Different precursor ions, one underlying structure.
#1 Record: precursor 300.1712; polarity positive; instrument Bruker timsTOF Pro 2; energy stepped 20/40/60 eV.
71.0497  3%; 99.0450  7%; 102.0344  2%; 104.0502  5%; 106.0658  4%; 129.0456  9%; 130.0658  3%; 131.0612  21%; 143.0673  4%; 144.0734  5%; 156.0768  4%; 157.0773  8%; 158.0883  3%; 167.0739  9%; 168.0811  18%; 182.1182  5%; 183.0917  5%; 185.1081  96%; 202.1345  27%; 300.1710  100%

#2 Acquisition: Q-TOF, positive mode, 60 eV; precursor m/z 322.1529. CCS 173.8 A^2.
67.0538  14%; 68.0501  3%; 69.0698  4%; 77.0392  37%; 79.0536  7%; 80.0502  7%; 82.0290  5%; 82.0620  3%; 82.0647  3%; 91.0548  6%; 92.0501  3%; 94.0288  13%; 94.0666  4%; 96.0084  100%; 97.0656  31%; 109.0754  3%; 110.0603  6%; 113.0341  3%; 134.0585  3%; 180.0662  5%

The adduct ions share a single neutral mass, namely 299.1639 from 300.1712 as [M+H]+, 299.1637 from 322.1529 as [M+Na]+.
FORMULA: C17H21N3O2
FRAGMENTS: from the [M+Na]+ precursor, 97.0656 C6H9O+, 96.0084 C4H2NO2+, 94.0288 C5H4NO+, 77.0392 C6H5+, 67.0538 C5H7+
SMILES: N#Cc1ccccc1N1CCC(NC(=O)C2CCOC2)CC1
